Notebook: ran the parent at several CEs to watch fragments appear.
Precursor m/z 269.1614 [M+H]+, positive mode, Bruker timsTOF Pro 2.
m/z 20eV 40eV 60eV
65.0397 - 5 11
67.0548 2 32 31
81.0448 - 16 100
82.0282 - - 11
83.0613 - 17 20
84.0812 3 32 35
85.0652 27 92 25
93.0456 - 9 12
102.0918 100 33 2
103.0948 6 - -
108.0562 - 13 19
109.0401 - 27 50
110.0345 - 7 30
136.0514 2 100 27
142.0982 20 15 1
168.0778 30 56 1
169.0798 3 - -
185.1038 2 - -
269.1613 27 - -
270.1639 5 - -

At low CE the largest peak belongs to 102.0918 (C5H12NO+); by high CE, 81.0448 (C4H5N2+) is largest.
Q: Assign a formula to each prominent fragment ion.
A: 168.0778 C7H10N3O2+, 142.0982 C6H12N3O+, 136.0514 C6H6N3O+, 110.0345 C4H4N3O+, 109.0401 C5H5N2O+, 108.0562 C5H6N3+, 102.0918 C5H12NO+, 93.0456 C5H5N2+
Q: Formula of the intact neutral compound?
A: C12H20N4O3
Q: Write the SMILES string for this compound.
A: COCCn1cc(NC(=O)NCC2CCCO2)cn1
